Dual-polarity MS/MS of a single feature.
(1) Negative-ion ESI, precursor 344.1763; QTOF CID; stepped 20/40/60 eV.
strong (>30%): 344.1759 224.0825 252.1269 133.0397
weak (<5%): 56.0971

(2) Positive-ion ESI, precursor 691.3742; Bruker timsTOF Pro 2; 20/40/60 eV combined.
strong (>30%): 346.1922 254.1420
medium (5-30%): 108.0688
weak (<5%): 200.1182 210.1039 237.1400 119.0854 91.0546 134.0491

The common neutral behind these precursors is 345.1836 from 344.1763 as [M-H]-; 345.1835 from 691.3742 as [2M+H]+.
1. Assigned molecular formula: C22H23N3O
2. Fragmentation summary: from the [M-H]- precursor, 252.1269 C16H16N2O-, 224.0825 C13H10N3O-, 133.0397 C7H5N2O-
3. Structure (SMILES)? c1cccc(CNc2ccc(NC(=O)C(CC)c3ccccc3)cc2)n1
